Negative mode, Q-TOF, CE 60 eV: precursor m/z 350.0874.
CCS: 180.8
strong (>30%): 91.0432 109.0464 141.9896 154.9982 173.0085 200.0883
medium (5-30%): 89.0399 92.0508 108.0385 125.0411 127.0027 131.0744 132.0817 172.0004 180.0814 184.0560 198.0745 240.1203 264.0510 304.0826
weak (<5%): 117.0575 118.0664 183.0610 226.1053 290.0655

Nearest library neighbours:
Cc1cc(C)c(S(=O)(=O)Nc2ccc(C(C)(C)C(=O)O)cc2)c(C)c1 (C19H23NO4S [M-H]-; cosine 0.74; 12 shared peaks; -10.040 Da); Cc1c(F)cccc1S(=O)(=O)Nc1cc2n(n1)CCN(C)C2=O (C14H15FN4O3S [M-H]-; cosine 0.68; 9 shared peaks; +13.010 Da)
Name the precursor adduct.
[M-H]-
Neutral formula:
C17H18FNO4S
Parent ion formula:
C17H17FNO4S-
Which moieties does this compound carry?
carboxylic acid, aniline nitrogen, sulfonamide, benzene ring, aryl fluoride
Putative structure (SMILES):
Cc1c(F)cccc1S(=O)(=O)Nc1ccc(C(C)(C)C(=O)O)cc1
Name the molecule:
2-[4-(3-fluoro-2-methylbenzenesulfonamido)phenyl]-2-methylpropanoic acid
